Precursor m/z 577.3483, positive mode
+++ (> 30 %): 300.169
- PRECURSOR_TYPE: [2M+Na]+
- Neutral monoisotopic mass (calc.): 277.1790
- Top-ranked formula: C15H23N3O2
- Key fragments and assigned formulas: 300.169 C15H23N3NaO2+
- Which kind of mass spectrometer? Bruker timsTOF Pro 2
- Collision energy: 20/40/60 eV combined
- Collision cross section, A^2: 242.9
